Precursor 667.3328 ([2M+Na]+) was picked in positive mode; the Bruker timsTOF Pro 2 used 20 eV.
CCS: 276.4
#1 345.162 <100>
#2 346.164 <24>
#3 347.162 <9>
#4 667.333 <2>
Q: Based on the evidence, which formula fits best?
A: C17H26N2O2S
Q: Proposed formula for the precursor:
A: C34H52N4NaO4S2+
